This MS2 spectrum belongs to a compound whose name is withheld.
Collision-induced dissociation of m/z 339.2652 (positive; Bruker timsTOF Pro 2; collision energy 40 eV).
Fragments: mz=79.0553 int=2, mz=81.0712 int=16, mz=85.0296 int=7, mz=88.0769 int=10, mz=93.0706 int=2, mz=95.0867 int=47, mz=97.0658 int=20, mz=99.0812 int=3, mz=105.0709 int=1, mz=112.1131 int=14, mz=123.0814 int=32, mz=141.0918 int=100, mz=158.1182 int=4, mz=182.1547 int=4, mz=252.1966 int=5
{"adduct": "[M+H]+", "formula": "C19H34N2O3", "smiles": "CC(NC(=O)CCC1CCCCO1)C1(N2CCOCC2)CCCC1"}
